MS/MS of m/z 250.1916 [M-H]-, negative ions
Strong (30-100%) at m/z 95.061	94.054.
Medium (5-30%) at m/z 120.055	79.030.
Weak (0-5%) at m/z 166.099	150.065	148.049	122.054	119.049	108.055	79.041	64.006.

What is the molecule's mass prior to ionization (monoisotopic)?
251.1998
Formula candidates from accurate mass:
C7H22FN9 (+2.6 ppm), C14H25N3O (-3.5 ppm), C11H26FN3O2 (-8.1 ppm)
Molecular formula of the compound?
C14H25N3O
What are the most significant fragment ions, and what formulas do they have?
120.055 C6H6N3-, 95.061 C5H7N2-, 94.054 C5H6N2-
Structure, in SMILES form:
CCC(CC)CN(CC)C(=O)c1nc(C)[nH]c1C
Instrument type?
Bruker timsTOF Pro 2
CE:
60 eV
CCS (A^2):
166.0
